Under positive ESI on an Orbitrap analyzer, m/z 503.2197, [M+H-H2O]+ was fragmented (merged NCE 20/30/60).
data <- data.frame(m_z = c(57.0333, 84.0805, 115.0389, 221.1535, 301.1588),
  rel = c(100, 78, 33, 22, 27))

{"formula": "C28H37ClO7", "smiles": "CCC(=O)OCC(=O)C1(OC(=O)CC)C(C)CC2C3CCC4=CC(=O)C=CC4(C)C3(Cl)C(O)CC21C", "name": "Beclomethasone dipropionate"}
